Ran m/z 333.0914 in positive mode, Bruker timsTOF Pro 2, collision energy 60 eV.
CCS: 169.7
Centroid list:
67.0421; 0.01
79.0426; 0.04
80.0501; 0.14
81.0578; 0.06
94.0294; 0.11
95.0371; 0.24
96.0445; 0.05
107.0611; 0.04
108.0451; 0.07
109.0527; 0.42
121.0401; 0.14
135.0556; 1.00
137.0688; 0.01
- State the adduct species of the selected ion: [M+H]+
- What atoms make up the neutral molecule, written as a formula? C16H16N2O4S
- Which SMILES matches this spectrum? CC1Cc2cccc(S(=O)(=O)N3CCOc4ccncc43)c2O1
